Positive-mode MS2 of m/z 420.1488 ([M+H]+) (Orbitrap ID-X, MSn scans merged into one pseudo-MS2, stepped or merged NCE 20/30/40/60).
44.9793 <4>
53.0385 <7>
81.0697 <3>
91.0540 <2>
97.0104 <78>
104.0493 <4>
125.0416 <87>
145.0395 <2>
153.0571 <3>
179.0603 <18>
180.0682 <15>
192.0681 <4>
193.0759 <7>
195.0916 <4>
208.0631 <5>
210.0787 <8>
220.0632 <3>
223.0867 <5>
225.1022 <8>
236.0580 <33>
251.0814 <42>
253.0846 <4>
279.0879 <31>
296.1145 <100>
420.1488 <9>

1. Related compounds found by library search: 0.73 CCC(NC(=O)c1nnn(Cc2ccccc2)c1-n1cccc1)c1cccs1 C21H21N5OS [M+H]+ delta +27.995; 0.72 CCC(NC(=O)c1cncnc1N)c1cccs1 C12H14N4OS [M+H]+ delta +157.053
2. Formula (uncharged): C22H21N5O2S
3. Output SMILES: CCC(NC(=O)c1nnn(-c2ccccc2OC)c1-c1ccccn1)c1cccs1
